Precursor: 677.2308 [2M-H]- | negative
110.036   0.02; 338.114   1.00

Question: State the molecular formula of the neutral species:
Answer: C16H16F3N3O2
Question: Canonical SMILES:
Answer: O=C(NC1(c2cccc(C(F)(F)F)c2)CCOCC1)c1cc[nH]n1
Question: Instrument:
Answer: Bruker timsTOF Pro 2
Question: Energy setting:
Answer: 20/40/60 eV combined
Question: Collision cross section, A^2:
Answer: 247.3
